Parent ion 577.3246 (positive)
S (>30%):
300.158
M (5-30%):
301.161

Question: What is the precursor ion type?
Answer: [2M+Na]+
Question: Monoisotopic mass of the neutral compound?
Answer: 277.1678
Question: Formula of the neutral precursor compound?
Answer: C16H23NO3
Question: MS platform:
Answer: Bruker timsTOF Pro 2
Question: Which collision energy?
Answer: stepped 20/40/60 eV
Question: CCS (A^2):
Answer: 237.5
